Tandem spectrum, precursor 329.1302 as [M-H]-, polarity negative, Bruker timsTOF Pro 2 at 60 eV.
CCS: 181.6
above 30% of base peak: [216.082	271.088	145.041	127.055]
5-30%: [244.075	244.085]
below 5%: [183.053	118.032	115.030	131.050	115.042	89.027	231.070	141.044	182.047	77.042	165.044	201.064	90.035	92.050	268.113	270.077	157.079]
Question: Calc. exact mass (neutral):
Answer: 330.1368
Question: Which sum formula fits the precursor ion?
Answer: C21H17N2O2-
Question: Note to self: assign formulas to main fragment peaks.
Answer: 271.088 C18H11N2O-, 244.075 C17H10NO-, 216.082 C16H10N-, 145.041 C8H5N2O-, 127.055 C10H7-
Question: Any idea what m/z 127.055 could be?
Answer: C10H7-
Question: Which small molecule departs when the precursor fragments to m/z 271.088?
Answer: C3H6O
Question: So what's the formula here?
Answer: C21H18N2O2
Question: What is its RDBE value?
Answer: 14
Question: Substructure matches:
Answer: amide; benzene ring
Question: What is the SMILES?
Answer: O=C(Nc1ccccc1C(=O)NC1CC1)c1ccc2ccccc2c1
